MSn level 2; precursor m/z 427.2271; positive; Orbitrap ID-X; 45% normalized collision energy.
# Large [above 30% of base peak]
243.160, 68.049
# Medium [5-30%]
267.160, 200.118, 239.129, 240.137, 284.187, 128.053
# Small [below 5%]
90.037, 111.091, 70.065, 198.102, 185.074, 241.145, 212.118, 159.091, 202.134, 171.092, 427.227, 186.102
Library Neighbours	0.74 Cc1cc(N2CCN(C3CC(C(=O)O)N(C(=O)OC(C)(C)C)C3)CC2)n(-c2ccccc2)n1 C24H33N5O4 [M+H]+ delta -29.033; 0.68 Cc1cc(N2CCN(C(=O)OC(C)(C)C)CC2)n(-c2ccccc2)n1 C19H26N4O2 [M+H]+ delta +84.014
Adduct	[M+H]+
Neutral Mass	426.2202
Formula	C22H30N6OS
Diagnostic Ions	70.065 = pyrrolinium (proline/pyrrolidine immonium)
Class	Carboxylic acids and derivatives / Amino acids, peptides, and analogues
Smiles	C1CN(C2CNC(C(=O)N3CCSC3)C2)CCN1c1cc(C)nn1-c1ccccc1
Name	Teneligliptin
